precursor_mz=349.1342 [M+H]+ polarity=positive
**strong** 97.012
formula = C16H20N4O3S
fragments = 97.012 C5H5S+
groups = carboxylic acid, amide, piperidine, thiophene
name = 3-(1-{1-[(thiophen-2-yl)methyl]-1H-1,2,3-triazole-4-carbonyl}piperidin-2-yl)propanoic acid
smiles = O=C(O)CCC1CCCCN1C(=O)c1cn(Cc2cccs2)nn1
instrument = Bruker timsTOF Pro 2
collision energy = 40 eV
ccs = 253.9
